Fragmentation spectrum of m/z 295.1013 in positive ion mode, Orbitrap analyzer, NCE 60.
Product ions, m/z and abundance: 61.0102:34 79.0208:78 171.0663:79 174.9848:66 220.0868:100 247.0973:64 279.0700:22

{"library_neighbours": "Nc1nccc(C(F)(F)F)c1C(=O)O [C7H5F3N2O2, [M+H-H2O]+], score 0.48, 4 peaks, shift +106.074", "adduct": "[M+H-H2O]+", "candidate_formulas": "C10H15F3N4O4 (+0.2 ppm), C16H16N4OS (+0.3 ppm), C14H23Cl2FO2 (-4.2 ppm); 24 CHNOPSFCl formulas within 5 ppm", "formula": "C16H16N4OS", "fragments": "279.0700 C15H11N4S+, 247.0973 C15H11N4+, 171.0663 C9H7N4+", "neutral_losses": "CH4S (methanethiol) to 247.0973", "smiles": "CSc1ccc(C(O)CNc2ncnc3ncccc23)cc1"}
